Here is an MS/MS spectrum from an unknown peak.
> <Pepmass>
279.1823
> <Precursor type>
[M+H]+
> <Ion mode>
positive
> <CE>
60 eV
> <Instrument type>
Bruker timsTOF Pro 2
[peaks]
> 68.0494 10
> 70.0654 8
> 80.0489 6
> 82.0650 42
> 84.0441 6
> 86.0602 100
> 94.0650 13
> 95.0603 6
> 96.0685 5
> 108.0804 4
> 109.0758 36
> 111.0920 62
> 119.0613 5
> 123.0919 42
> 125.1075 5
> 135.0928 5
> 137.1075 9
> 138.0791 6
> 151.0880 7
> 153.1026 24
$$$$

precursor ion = C14H23N4O2+
fragments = 153.1026 C8H13N2O+, 137.1075 C8H13N2+, 123.0919 C7H11N2+, 111.0920 C6H11N2+, 109.0758 C6H9N2+, 94.0650 C6H8N+, 86.0602 C4H8NO+, 68.0494 C4H6N+
formula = C14H22N4O2
smiles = Cc1nn(C)c(C)c1C1COCCN1C(=O)NC1CC1
